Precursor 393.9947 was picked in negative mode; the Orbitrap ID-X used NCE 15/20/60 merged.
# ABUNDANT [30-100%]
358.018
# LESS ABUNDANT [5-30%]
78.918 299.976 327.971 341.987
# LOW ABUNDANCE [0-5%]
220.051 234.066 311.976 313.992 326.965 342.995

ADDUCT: [M+Cl]-
FORMULA: C16H14BrN3O2
DIAGNOSTIC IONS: 78.918 = bromide
CLASS: Diazanaphthalenes / Benzodiazines
GROUPS: methoxy, aniline nitrogen, benzene ring, pyrimidine, aryl bromide
SMILES: COc1cc2ncnc(Nc3cccc(Br)c3)c2cc1OC
